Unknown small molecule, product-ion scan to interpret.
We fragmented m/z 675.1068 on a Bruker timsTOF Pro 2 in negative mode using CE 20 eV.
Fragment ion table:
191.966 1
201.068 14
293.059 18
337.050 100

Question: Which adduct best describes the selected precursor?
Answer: [2M-H]-
Question: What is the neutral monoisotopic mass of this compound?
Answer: 338.0573
Question: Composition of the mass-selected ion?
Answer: C28H27N4O12S2-
Question: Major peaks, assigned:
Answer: 337.050 C14H13N2O6S-; 201.068 C11H9N2O2-
Question: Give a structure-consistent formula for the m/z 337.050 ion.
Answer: C14H13N2O6S-
Question: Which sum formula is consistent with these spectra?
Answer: C14H14N2O6S
Question: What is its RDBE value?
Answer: 9
Question: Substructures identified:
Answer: carboxylic acid, amide, sulfone, pyridine, furan
Question: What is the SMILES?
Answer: Cc1ccc2oc(C(=O)N3CCS(=O)(=O)CC3C(=O)O)cc2n1
Question: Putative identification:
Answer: 4-{5-methylfuro[3,2-b]pyridine-2-carbonyl}-1,1-dioxo-1lambda6-thiomorpholine-3-carboxylic acid
